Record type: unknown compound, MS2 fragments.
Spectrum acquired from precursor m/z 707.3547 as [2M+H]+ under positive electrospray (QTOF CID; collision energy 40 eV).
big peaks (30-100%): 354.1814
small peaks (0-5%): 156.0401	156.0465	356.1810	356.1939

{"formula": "C20H23N3O3", "groups": "amide, benzene ring, pyridine, piperidine", "smiles": "NC(=O)C1CCOC1C1CCN(C(=O)c2ccc3ncccc3c2)CC1"}
